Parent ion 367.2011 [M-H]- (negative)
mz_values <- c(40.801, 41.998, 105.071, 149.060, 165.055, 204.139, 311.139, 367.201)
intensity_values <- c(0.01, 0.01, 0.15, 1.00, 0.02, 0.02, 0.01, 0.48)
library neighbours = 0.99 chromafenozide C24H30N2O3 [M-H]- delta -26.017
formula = C22H28N2O3
class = Benzoic acids and derivatives
name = Methoxyfenozide
smiles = COc1cccc(C(=O)NN(C(=O)c2cc(C)cc(C)c2)C(C)(C)C)c1C
instrument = Orbitrap ID-X
collision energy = NCE 20/30/60 merged
